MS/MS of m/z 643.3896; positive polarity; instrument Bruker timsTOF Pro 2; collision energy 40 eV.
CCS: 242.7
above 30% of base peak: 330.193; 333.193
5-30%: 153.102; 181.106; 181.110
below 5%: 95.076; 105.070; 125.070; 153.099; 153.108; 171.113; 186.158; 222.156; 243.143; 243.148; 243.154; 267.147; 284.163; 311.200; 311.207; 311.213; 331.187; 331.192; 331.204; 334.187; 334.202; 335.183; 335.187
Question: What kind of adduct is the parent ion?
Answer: [2M+Na]+
Question: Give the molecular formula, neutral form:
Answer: C15H26N4O3
Question: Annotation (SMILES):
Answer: CN(C)C(=O)N1CCN(C(=O)CN2CCCC2=O)C(C)(C)C1
